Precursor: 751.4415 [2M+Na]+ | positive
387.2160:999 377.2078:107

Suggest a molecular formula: C22H28N4O. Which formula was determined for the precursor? C44H56N8NaO2+. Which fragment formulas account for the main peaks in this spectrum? 387.2160 C22H28N4NaO+. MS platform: Bruker timsTOF Pro 2. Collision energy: 40 eV. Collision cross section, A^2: 269.6.
